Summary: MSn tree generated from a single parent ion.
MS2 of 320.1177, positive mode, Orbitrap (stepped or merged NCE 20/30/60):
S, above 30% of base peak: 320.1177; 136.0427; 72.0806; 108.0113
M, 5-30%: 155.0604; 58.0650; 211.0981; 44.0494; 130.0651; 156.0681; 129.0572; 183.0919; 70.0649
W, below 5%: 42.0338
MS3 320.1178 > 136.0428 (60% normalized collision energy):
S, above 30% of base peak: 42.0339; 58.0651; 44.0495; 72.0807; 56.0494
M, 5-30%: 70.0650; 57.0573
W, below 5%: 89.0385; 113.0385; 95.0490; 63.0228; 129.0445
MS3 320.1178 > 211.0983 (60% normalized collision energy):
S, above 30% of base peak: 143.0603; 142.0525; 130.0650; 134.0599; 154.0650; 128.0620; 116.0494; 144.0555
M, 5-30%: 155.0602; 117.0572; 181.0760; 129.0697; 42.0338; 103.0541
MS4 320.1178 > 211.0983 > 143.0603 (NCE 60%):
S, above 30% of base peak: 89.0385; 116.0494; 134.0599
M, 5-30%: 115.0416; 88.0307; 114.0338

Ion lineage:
C14H18N5O2S+ -(C10H8N4)-> C4H10NO2S+
C14H18N5O2S+ -(C2H7NO2S)-> C12H11N4+
Selected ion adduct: [M+H]+
Elemental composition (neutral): C14H17N5O2S
2D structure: CN(C)S(=O)(=O)CCn1cc(-c2ccc3[nH]ccc3c2)nn1
